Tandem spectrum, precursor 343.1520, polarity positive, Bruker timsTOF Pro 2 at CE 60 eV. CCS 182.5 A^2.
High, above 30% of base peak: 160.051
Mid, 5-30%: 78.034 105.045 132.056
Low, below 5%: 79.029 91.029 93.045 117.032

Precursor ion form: [M+H]+
Report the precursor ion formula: C16H19N6O3+
Which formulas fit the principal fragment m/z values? 160.051 C8H6N3O+; 132.056 C7H6N3+; 105.045 C6H5N2+; 93.045 C5H5N2+; 78.034 C5H4N+
m/z 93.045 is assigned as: C5H5N2+
Single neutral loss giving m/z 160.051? C8H13N3O2
Neutral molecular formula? C16H18N6O3
Unsaturation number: 11
Canonical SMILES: Cc1ccn2ncc(C(=O)N3CC(C)OC(c4nc(C)no4)C3)c2n1
So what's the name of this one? (2R,6R)-2-methyl-6-(3-methyl-1,2,4-oxadiazol-5-yl)-4-{5-methylpyrazolo[1,5-a]pyrimidine-3-carbonyl}morpholine
